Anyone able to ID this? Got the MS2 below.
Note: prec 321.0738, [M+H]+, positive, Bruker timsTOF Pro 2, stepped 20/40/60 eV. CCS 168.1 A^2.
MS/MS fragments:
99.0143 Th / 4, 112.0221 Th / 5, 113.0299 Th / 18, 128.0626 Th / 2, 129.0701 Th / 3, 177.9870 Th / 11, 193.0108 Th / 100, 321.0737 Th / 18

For [M+H]+ the neutral molecule weighs 321.0738 - 1.0073 = 320.0665.
formula_candidates=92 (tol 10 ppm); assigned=C15H16N2O2S2; error=+3.8 ppm; rdbe=9
Explained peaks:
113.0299 C5H7NS+, loss of C10H10NO2S
112.0221 C5H6NS+, loss of C10H11NO2S
99.0143 C4H5NS+, loss of C11H12NO2S
Product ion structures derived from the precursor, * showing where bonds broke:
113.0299 *c1cnc(CC)s1
112.0221 *c1cnc(CC)s1
99.0143 *Cc1ncc(*)s1
The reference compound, c1nc(CC)sc1S(=O)(=O)N1C2CCC1c1ccccc12, has the formula C15H16N2O2S2.
